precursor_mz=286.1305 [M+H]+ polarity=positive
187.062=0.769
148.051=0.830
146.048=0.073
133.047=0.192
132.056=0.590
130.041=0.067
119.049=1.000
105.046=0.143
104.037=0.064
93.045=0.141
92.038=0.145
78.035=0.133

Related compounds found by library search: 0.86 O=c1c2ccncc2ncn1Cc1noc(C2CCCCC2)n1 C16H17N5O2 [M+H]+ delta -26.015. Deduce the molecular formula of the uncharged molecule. C14H15N5O2. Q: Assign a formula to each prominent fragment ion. 148.051 C7H6N3O+; 132.056 C7H6N3+; 130.041 C7H4N3+; 105.046 C6H5N2+; 104.037 C6H4N2+; 93.045 C5H5N2+; 92.038 C5H4N2+. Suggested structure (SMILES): CC(C)(C)c1nc(Cn2cnc3cnccc3c2=O)no1. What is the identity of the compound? 3-[(5-tert-butyl-1,2,4-oxadiazol-3-yl)methyl]-3H,4H-pyrido[3,4-d]pyrimidin-4-one. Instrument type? Bruker timsTOF Pro 2. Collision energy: 60 eV. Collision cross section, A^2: 175.7.
